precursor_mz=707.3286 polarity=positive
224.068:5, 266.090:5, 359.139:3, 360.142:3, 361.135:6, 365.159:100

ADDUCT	[2M+Na]+
NEUTRAL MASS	342.1692
FORMULA	C18H22N4O3
FRAGMENTS	365.159 C18H22N4NaO3+, 266.090 C13H13N3NaO2+
SMILES	CC(=O)NC(C)(C)c1noc(C2CCCN2C(=O)c2ccccc2)n1
NAME	N-{2-[5-(1-benzoylpyrrolidin-2-yl)-1,2,4-oxadiazol-3-yl]propan-2-yl}acetamide
INSTRUMENT	Bruker timsTOF Pro 2
COLLISION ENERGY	stepped 20/40/60 eV
CCS	255.9
